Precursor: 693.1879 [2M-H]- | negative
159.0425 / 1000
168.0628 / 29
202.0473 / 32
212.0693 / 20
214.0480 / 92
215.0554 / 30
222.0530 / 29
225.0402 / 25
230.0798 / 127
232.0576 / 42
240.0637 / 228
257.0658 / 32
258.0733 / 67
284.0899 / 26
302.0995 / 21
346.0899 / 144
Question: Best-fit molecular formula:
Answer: C15H16F3NO5
Question: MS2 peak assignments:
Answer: 240.0637 C12H9F3NO-, 230.0798 C11H11F3NO-, 159.0425 C8H6F3-
Question: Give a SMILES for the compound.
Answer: O=C(O)CN(Cc1ccc(C(F)(F)F)cc1)C(=O)C1COCCO1
Question: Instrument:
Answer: Bruker timsTOF Pro 2
Question: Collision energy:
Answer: 60 eV
Question: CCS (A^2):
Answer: 272.4
